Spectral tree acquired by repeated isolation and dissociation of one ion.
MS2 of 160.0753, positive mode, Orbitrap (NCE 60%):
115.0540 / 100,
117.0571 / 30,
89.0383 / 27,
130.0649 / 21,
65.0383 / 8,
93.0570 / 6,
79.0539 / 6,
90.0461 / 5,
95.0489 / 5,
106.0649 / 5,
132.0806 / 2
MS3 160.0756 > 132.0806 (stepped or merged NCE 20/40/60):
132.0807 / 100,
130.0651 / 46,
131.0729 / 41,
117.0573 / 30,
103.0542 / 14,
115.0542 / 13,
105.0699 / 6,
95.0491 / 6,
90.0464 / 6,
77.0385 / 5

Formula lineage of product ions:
C10H10NO+ -(CO)-> C9H10N+
Q: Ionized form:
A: [M+H]+
Q: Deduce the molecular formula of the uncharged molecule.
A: C10H9NO
Q: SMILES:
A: Nc1cccc(-c2ccco2)c1
Q: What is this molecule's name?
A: 3-(furan-2-yl)aniline
